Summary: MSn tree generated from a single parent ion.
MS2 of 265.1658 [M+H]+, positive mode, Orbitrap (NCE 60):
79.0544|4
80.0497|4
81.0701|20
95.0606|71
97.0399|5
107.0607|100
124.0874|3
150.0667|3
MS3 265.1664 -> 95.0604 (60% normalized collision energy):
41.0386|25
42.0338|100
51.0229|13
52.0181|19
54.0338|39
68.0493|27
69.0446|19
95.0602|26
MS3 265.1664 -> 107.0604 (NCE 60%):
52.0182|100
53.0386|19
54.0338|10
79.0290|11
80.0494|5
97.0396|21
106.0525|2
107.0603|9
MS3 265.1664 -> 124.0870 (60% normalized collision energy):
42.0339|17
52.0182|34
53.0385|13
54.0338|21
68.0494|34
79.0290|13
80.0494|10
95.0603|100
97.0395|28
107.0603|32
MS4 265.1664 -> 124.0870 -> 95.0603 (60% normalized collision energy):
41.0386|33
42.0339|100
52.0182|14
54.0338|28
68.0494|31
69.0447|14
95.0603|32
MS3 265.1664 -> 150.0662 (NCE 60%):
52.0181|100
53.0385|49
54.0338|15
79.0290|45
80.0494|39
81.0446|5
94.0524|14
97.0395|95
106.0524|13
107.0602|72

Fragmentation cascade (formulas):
C13H21N4O2+ -(C8H14N2O2)-> C5H7N2+
C13H21N4O2+ -(C7H14N2O2)-> C6H7N2+
C13H21N4O2+ -(C7H11NO2)-> C6H10N3+ -(CH3N)-> C5H7N2+
C13H21N4O2+ -(C6H13NO)-> C7H8N3O+
formula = C13H20N4O2
smiles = O=C(NCCc1cnccn1)NC1CCC(O)CC1
